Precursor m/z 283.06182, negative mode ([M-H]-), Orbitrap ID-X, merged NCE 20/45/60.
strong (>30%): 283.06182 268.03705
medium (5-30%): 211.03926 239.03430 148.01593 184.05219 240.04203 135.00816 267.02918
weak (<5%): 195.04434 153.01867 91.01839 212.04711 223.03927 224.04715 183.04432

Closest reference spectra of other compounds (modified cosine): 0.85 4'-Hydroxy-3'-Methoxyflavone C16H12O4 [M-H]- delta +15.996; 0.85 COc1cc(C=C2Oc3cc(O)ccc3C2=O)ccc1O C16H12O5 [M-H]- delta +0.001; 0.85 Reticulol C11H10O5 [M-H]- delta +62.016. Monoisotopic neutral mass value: 284.0685. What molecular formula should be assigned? C16H12O5. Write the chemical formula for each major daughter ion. 268.03705 C15H8O5-; 267.02918 C15H7O5-; 240.04203 C14H8O4-; 239.03430 C14H7O4-; 91.01839 C6H3O-. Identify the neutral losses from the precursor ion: CH3 (a methyl radical) to 268.03705. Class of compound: Phenylpropanoids and polyketides > Isoflavonoids. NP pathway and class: Shikimates and Phenylpropanoids; Isoflavonoids. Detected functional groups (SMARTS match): phenol, methoxy, benzene ring. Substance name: 3'-Methoxydaidzein. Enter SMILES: c1c(O)ccc2c(=O)c(-c3ccc(O)c(OC)c3)coc12.
